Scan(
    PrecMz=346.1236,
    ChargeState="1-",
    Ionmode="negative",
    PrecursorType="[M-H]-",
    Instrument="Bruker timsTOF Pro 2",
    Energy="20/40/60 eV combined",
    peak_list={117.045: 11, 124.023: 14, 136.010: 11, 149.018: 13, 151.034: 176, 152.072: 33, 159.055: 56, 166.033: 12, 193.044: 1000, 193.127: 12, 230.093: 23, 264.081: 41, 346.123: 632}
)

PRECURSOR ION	C17H20N3O3S-
FORMULA	C17H21N3O3S
RDBE	9
GROUPS	amide; furan; thiazole
SMILES	Cc1cc(-c2csc(NC(=O)C(C)NC(=O)C3CCC3)n2)c(C)o1
